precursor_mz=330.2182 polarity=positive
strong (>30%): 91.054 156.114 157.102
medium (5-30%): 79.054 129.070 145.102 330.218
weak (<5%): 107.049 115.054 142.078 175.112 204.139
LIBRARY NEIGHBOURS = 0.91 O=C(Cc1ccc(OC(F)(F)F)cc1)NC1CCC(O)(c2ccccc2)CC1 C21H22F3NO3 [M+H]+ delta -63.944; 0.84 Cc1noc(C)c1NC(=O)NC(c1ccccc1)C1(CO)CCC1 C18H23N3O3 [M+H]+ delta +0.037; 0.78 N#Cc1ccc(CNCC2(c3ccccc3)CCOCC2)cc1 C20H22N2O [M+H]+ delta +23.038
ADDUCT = [M+H]+
FORMULA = C19H27N3O2
FRAGMENTS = 157.102 C12H13+; 156.114 C7H14N3O+; 145.102 C11H13+; 129.070 C10H9+; 91.054 C7H7+
DIAGNOSTIC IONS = 91.054 = benzyl/tropylium
SMILES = CC(C)(C)c1nc(CNC(c2ccccc2)C2(CO)CCC2)no1
NAME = [1-({[(5-tert-butyl-1,2,4-oxadiazol-3-yl)methyl]amino}(phenyl)methyl)cyclobutyl]methanol
INSTRUMENT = Bruker timsTOF Pro 2
COLLISION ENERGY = 20 eV
CCS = 184.8
